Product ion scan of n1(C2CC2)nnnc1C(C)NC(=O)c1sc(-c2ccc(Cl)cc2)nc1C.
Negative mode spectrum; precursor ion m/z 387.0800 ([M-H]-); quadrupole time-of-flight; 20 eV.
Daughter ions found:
Intense (30-100%):
387.0801, 207.9992, 150.0676
Moderate (5-30%):
178.0735, 81.0462, 70.9969
Faint (0-5%):
97.0410
